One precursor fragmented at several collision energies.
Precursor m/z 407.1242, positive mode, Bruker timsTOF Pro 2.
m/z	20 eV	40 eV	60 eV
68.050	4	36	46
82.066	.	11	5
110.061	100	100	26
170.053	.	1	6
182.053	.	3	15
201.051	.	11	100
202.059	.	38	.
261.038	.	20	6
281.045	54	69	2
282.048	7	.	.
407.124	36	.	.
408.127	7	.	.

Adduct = [M+H]+
Fragments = 281.045 C14H11F2O2S+; 261.038 C14H10FO2S+; 202.059 C13H8F2+; 201.051 C13H7F2+; 182.053 C13H7F+; 82.066 C5H8N+; 68.050 C4H6N+
Formula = C20H20F2N2O3S
Smiles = c1(C)noc(C)c1CNC(c1cccc(S(C)(=O)=O)c1)c1cc(F)ccc1F
